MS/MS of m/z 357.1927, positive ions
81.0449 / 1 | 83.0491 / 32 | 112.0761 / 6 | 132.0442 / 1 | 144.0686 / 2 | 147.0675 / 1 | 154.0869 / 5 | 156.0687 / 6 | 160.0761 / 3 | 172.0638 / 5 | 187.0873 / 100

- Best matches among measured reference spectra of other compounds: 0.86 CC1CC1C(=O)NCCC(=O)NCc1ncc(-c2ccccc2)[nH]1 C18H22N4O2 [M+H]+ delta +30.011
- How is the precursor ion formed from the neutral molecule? [M+H]+
- exact_mass_neutral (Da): 356.1848
- Possible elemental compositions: C16H33FO3S2 (-0.3 ppm), C19H24N4O3 (+1.6 ppm), C11H28N6O5S (+3.5 ppm), C16H30F2O4S (+6.0 ppm); 52 CHNOPSFCl formulas within 10 ppm
- Neutral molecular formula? C19H24N4O3
- Main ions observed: 187.0873 C11H11N2O+; 172.0638 C10H8N2O+; 156.0687 C10H8N2+; 154.0869 C8H12NO2+; 112.0761 C6H10NO+; 83.0491 C5H7O+
- What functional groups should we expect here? amide, methoxy, benzene ring, pyrazole
- 2D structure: COc1ccc(-n2ccc(CNC(=O)CCNC(=O)C3CC3C)n2)cc1
- Instrument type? Bruker timsTOF Pro 2
- Which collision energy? 40 eV
- Collision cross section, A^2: 180.8
